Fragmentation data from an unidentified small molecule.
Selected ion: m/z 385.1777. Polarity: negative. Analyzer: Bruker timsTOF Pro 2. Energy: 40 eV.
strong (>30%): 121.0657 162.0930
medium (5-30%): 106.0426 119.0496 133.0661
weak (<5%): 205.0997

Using [M+HCOO]-, the arithmetic 385.1777 - 44.9982 gives 340.1795 Da for M.
Elemental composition C20H24N2O3 (+2.4 ppm, RDBE 10), picked from 41 formulas within 10 ppm.
Working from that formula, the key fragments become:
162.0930 C10H12NO-, loss of C11H13NO4
133.0661 C9H9O-, loss of C12H16N2O4
121.0657 C8H9O-, loss of C13H16N2O4
119.0496 C8H7O-, loss of C13H18N2O4
106.0426 C7H6O-, loss of C14H19N2O4
Fragment-to-structure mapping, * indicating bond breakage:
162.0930 *NC(C)C1COc2ccccc21
133.0661 *C(CO)Cc1ccccc1
121.0657 *C1COc2ccccc21
119.0496 *C1COc2ccccc21
Formula C20H24N2O3 - structure CC(NC(=O)NC(CO)Cc1ccccc1)C1COc2ccccc21.
